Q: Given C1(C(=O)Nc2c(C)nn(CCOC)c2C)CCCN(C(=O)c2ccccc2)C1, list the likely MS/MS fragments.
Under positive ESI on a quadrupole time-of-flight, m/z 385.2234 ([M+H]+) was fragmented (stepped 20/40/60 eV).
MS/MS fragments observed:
strong (>30%): 105.0338 [C7H5O+] 385.2244 [C21H29N4O3+]
medium (5-30%): 77.0387 [C6H5+] 188.1079 [C12H14NO+] 216.1027 [C13H14NO2+]
weak (<5%): 170.1293 [C8H16N3O+] 263.1870 [C14H23N4O+] 264.1781 367.2125 [C21H27N4O2+]
Ion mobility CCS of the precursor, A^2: 197.1
